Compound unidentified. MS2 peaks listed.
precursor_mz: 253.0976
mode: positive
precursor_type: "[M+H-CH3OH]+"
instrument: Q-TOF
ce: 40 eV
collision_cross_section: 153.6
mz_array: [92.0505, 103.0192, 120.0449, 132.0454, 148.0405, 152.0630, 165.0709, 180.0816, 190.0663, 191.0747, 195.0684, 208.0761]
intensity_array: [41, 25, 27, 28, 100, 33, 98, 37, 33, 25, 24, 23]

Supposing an [M+H-CH3OH]+ ion, M works out to 253.0976 + 31.0189 = 284.1165 Da.
How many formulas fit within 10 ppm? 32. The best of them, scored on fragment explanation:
C7H18FN6O3P +1.2 ppm, 100%
C16H16N2O3 +1.6 ppm, 100%
C13H17FN2O4 -2.5 ppm, 93%
C10H17N6O2P +5.2 ppm, 88%
Equal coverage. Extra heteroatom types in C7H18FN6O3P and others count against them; C16H16N2O3 stands (+1.6 ppm, RDBE 10).
Product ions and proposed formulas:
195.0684 C13H9NO+, loss of C2H4NO
191.0747 C14H9N+, loss of CH4NO2
190.0663 C14H8N+, loss of CH5NO2
180.0816 C13H10N+, loss of C2H3NO2
148.0405 C8H6NO2+, loss of C7H7N
132.0454 C8H6NO+, loss of C7H7NO
120.0449 C7H6NO+, loss of C8H7NO
103.0192 C7H3O+, loss of C8H10N2O
92.0505 C6H6N+, loss of C9H7NO2
Substructure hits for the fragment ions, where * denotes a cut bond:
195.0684 *c1cccc(NC(=O)c2cccc(*)c2)c1
148.0405 *C(=O)c1cccc(C(N)=O)c1
132.0454 *Cc1cccc(NC(*)=O)c1
120.0449 *c1cccc(C(N)=O)c1
The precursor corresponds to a C16H16N2O3 species with structure COCc1cccc(NC(=O)c2cccc(C(N)=O)c2)c1.
